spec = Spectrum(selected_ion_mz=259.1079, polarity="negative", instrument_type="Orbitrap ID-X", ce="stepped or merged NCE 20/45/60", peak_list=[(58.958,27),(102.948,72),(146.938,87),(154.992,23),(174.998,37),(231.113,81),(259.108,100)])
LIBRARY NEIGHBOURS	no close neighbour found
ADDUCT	[M-H]-
NEUTRAL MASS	260.1161
CANDIDATE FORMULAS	C9H17ClN6O (-0.2 ppm), C8H17N6O2P (+0.4 ppm), C10H20F3O2P (-0.5 ppm), C14H16N2O3 (-3.5 ppm), C6H18ClFN6O2 (-4.6 ppm); 10 CHNOPSFCl formulas within 5 ppm
FORMULA	C14H16N2O3
SMILES	O=C1COc2ccc(C(=O)N3CCCCC3)cc2N1
